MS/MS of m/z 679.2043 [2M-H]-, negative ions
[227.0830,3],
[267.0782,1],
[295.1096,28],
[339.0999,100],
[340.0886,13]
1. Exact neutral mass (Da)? 340.1059
2. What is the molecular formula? C18H16N2O5
3. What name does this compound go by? rac-(1R,2R)-2-{[6-(2,3-dihydro-1,4-benzodioxin-6-yl)pyridin-2-yl]carbamoyl}cyclopropane-1-carboxylic acid
4. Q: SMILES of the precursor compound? O=C(O)C1CC1C(=O)Nc1cccc(-c2ccc3c(c2)OCCO3)n1
5. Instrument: Bruker timsTOF Pro 2
6. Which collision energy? 40 eV
7. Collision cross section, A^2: 255.7
